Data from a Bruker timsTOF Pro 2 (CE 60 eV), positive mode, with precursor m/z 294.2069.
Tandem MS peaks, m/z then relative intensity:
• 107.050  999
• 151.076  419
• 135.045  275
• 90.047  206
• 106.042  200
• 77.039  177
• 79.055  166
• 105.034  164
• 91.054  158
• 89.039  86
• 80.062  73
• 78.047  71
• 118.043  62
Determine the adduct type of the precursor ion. [M+H]+
State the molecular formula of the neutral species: C17H27NO3
Structure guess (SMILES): COc1ccc(CNCC2CCOC2C(C)C)cc1OC
